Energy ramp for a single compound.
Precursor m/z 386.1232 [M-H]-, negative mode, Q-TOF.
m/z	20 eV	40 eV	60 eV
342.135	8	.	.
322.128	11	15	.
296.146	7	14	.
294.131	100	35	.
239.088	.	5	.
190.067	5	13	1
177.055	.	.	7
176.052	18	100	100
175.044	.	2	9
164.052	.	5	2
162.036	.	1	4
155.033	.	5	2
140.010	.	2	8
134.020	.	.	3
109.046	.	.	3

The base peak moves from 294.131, C19H17FNO-, at the lowest energy to 176.052, C10H7FNO-, at the highest.
Annotate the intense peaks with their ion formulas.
296.146 C19H19FNO-; 294.131 C19H17FNO-; 190.067 C11H9FNO-; 176.052 C10H7FNO-
What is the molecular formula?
C21H22FNO3S
Candidate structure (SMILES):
CSCc1cc(C(=O)N2CCC(C(=O)O)(c3ccccc3)CC2)ccc1F
